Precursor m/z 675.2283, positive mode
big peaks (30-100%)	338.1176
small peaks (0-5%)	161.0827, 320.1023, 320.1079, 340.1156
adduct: [2M+H]+
neutral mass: 337.1096
formula: C15H19N3O4S
instrument: Bruker timsTOF Pro 2
collision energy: 20 eV
ccs: 232.0
